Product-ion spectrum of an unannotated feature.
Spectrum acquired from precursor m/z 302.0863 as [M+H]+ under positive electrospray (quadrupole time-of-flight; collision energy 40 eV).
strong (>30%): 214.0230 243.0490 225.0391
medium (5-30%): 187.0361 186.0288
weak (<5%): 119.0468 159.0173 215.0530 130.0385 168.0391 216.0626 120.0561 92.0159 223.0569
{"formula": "C11H10F3N5O2", "smiles": "O=C(NCC(=O)NC)c1nc(C(F)(F)F)n2ccncc12"}
